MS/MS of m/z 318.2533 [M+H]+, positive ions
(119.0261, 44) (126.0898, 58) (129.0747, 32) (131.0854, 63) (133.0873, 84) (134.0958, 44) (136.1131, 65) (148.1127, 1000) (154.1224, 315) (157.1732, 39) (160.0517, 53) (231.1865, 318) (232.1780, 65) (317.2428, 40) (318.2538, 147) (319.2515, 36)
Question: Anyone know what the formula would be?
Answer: C19H31N3O
Question: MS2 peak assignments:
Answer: 231.1865 C15H23N2+; 154.1224 C9H16NO+; 148.1127 C10H14N+; 136.1131 C9H14N+; 134.0958 C9H12N+; 133.0873 C9H11N+; 131.0854 C10H11+; 126.0898 C7H12NO+
Question: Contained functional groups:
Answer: alcohol; secondary amine; tertiary amine; pyridine; pyrrolidine
Question: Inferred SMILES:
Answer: Cc1nc(C(C)C)ccc1CNC1CCCC1N1CCC(O)C1
Question: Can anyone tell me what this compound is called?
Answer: 1-[(1S,2R)-2-({[2-methyl-6-(propan-2-yl)pyridin-3-yl]methyl}amino)cyclopentyl]pyrrolidin-3-ol
Question: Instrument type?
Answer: Bruker timsTOF Pro 2
Question: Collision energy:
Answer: stepped 20/40/60 eV
Question: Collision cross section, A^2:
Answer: 174.2
